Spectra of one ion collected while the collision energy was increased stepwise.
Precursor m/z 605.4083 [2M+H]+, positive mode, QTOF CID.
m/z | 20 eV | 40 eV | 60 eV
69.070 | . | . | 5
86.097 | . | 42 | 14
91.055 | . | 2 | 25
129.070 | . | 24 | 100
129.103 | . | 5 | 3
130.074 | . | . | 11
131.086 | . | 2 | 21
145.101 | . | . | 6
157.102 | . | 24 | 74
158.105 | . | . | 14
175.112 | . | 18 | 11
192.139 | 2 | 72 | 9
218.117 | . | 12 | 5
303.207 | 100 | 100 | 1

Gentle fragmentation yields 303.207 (C18H27N2O2+) as the main ion, while stronger fragmentation makes 129.070 (C10H9+) the main ion.
Q: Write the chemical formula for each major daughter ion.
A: 303.207 C18H27N2O2+; 218.117 C13H16NO2+; 192.139 C12H18NO+; 175.112 C12H15O+; 157.102 C12H13+; 131.086 C10H11+; 129.070 C10H9+; 91.055 C7H7+
Q: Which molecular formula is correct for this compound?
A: C18H26N2O2
Q: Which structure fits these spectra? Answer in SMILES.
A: O=C(NCC1CCC1)NCC1(c2ccccc2)CCOCC1
